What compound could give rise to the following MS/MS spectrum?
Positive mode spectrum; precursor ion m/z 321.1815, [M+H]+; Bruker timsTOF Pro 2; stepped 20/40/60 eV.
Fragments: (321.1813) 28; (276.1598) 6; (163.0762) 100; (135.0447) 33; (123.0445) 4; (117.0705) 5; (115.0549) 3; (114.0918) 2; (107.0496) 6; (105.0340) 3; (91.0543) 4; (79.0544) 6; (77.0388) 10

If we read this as [M+H]+, the neutral should be 321.1815 - 1.0073 = 320.1742 Da.
26 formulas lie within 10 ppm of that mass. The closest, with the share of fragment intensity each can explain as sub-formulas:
C17H24N2O4 +1.9 ppm, 97%
C11H25N6O3P +5.1 ppm, 21%
C15H21FN6O -5.8 ppm, 21%
C10H21FN8O3 +6.7 ppm, 21%
The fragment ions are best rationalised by C17H24N2O4 (delta +1.9 ppm, RDBE 7).
Can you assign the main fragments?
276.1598 C16H22NO3+, loss of formamide (or NH3 + CO) (CH3NO)
163.0762 C10H11O2+, loss of C7H14N2O2
135.0447 C8H7O2+, loss of C9H18N2O2
107.0496 C7H7O+, loss of C10H18N2O3
77.0388 C6H5+, loss of C11H20N2O4; phenyl
Observed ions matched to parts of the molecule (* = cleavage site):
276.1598 *C1(COC)CCCN1Cc1cccc2c1OCCCO2
163.0762 *Cc1cccc2c1OCCCO2
What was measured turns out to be COCC1(C(N)=O)CCCN1Cc1cccc2c1OCCCO2, i.e. C17H24N2O4.
